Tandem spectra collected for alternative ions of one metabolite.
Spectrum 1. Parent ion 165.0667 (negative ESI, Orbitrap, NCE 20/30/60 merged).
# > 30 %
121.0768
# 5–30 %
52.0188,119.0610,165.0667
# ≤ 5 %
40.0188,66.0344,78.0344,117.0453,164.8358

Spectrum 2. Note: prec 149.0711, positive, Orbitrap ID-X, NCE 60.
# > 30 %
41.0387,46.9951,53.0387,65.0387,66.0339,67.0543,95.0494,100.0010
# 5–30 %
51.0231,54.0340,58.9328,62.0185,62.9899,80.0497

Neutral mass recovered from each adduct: 166.0740 from 165.0667 as [M-H]-; 166.0744 from 149.0711 as [M+H-H2O]+.
{"formula": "C8H10N2O2", "fragments": "from the [M+H-H2O]+ precursor, 53.0387 C4H5+; 41.0387 C3H5+", "smiles": "O=C(O)c1n[nH]c2c1CCCC2"}
